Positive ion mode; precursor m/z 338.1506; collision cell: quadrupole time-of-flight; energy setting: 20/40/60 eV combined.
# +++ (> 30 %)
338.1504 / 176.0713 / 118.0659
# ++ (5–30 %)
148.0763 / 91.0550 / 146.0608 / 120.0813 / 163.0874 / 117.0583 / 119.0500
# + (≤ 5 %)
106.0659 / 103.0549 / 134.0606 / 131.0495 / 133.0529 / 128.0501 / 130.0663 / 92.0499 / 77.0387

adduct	[M+H]+
candidate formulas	C12H19N9OS (0.0 ppm), C19H19N3O3 (+2.0 ppm), C14H17F2N7O (-8.7 ppm); 49 CHNOPSFCl formulas within 10 ppm
formula	C19H19N3O3
precursor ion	C19H20N3O3+
rdbe	12
smiles	CC(NC(=O)C1CC1c1cccnc1)c1ccc2c(c1)NC(=O)CO2
